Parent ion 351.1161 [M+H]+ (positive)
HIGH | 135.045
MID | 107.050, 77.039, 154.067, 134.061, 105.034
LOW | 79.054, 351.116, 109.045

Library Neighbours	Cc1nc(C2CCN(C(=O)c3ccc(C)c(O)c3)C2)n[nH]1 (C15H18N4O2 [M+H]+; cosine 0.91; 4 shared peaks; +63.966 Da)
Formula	C17H16F2N2O4
Precursor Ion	C17H17F2N2O4+
Smiles	c1(CNC(=O)NCc2ccc3c(c2)OCO3)ccccc1OC(F)F
Name	3-[(1,3-dioxaindan-5-yl)methyl]-1-{[2-(difluoromethoxy)phenyl]methyl}urea
Instrument	Bruker timsTOF Pro 2
Collision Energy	stepped 20/40/60 eV
Ccs	174.5
